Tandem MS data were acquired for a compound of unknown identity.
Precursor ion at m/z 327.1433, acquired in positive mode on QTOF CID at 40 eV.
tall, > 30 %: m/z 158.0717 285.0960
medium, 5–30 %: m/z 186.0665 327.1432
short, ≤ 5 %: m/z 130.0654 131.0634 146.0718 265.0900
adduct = [M+H]+
precursor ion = C15H18F3N4O+
neutral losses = C3H6 (propene) to 285.0960
formula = C15H17F3N4O
rdbe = 8
smiles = c1cc(-c2ccnn2CC(=O)N(CC(F)(F)F)C(C)C)ccn1
